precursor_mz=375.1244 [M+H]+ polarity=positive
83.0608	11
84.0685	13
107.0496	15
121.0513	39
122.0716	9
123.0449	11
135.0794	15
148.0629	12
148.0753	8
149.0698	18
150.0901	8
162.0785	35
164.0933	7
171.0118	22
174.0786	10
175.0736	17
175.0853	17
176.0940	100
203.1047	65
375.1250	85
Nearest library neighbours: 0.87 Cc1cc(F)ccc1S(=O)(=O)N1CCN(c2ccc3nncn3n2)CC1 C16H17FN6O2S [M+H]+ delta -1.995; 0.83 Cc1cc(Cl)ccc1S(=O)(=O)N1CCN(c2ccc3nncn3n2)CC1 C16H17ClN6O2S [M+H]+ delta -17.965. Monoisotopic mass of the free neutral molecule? 374.1161. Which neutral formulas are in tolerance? C12H17F2N8O2P (-2.4 ppm), C16H18N6O3S (+2.7 ppm), C15H28ClFO3S2 (+5.0 ppm), C15H22N2O7S (+6.3 ppm), C15H23Cl2F3N2O (+8.5 ppm); 126 CHNOPSFCl formulas within 10 ppm. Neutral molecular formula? C16H18N6O3S. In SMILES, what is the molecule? COc1ccc(S(=O)(=O)N2CCN(c3ccc4nncn4n3)CC2)cc1. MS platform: Bruker timsTOF Pro 2. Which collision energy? 40 eV. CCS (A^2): 186.9.
